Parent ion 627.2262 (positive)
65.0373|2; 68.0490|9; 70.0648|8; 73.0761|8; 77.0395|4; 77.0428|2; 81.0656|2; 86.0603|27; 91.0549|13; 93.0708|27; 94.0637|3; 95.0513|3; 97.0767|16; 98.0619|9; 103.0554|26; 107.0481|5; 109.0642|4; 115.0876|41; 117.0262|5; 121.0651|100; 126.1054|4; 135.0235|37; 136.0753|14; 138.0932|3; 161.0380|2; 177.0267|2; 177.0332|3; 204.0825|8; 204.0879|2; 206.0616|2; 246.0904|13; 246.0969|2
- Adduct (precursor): [2M+H]+
- Which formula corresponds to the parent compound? C13H19N3O4S
- The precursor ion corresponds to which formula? C26H39N6O8S2+
- Compound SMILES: N1(S(=O)(=O)N2CCCC2c2ccco2)CCNC(=O)CC1
- Which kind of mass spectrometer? Bruker timsTOF Pro 2
- Energy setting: 60 eV
- CCS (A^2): 230.9
